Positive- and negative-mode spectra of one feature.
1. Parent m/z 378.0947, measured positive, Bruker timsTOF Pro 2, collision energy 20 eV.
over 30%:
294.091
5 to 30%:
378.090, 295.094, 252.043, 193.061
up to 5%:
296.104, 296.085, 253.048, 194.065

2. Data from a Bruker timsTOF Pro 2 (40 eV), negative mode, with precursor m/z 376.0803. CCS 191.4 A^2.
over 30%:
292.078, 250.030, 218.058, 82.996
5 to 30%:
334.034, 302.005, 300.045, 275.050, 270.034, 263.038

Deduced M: 377.0874 from 378.0947 as [M+H]+, 377.0876 from 376.0803 as [M-H]-.
- What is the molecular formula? C17H19N3O3S2
- Assign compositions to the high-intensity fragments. from the [M-H]- precursor, 302.005 C13H8N3O2S2-, 292.078 C13H14N3O3S-, 250.030 C10H8N3O3S-, 218.058 C10H8N3O3-, 82.996 C4H3S-
- Can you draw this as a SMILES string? CCCSc1nc2c(c(=O)[nH]1)C(c1cccs1)C(C(=O)OC)=C(C)N2
